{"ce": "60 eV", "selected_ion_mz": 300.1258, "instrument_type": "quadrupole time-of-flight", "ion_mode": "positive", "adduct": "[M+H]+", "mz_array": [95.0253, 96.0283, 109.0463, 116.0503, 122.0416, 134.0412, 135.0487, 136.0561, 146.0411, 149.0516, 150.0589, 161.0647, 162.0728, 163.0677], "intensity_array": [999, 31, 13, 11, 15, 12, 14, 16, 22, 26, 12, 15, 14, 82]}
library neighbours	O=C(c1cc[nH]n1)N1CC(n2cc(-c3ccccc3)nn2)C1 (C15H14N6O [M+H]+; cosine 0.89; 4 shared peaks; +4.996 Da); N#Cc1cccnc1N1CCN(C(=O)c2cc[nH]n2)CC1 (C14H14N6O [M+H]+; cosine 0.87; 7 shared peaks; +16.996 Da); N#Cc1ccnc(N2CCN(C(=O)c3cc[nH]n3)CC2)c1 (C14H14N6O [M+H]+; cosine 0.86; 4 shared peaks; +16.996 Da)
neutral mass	299.1182
formula	C15H14FN5O
groups	amide; aniline nitrogen; nitrile; benzene ring; piperazine; pyrazole; aryl fluoride
smiles	C1CN(c2cccc(F)c2C#N)CCN1C(=O)c1cc[nH]n1
